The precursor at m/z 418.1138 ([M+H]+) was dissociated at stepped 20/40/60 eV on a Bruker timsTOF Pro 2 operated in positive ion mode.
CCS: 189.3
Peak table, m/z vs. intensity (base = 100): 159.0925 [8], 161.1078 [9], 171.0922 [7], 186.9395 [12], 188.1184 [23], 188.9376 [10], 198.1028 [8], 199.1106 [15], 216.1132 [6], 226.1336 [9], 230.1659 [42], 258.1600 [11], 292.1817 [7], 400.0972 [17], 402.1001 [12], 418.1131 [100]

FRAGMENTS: 230.1659 C14H20N3+, 188.1184 C11H14N3+, 186.9395 C6H4BrO2+
FORMULA: C20H24BrN3O2
SMILES: Cc1cc(Br)oc1C(=O)Nc1c(N2CCCC2)cccc1N1CCCC1
